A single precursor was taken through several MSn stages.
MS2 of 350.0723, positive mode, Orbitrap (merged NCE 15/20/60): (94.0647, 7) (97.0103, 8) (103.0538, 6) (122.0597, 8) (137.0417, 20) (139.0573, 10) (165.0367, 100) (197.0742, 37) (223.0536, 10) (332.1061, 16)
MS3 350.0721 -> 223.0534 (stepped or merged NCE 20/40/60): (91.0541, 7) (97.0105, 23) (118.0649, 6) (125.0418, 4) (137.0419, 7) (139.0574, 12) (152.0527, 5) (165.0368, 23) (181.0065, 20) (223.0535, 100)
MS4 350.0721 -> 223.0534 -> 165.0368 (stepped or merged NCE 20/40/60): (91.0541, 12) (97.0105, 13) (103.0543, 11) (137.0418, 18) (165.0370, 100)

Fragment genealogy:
C16H17ClN3O2S+ -(C6H6ClN)-> C10H11N2O2S+ -(CH2N2O)-> C9H9OS+
What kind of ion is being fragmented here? [M+H]+. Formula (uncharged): C16H16ClN3O2S. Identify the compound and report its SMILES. O=C(NNC(=O)c1csc2c1CCCC2)Nc1cccc(Cl)c1.
